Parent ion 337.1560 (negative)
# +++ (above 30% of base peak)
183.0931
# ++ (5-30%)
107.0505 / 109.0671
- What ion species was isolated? [M-H]-
- What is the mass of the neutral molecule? 338.1630
- Molecular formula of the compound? C20H22N2O3
- Which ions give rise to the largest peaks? 183.0931 C12H11N2-; 109.0671 C7H9O-; 107.0505 C7H7O-
- Give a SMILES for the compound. Cc1ccc(-c2ccncc2)cc1NC(=O)CC1(C(=O)O)CCCC1
- Which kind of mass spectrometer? Bruker timsTOF Pro 2
- Energy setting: 60 eV
- CCS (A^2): 187.7
